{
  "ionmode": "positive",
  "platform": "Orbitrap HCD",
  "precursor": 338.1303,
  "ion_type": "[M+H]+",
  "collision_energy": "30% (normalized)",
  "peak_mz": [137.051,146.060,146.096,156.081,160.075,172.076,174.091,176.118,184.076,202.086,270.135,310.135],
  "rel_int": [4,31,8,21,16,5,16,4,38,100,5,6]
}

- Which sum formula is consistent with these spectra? C19H16FN3O2
- Structure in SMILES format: O=C1Cc2cc(CCCc3nc(-c4ccc(F)cc4)no3)ccc2N1
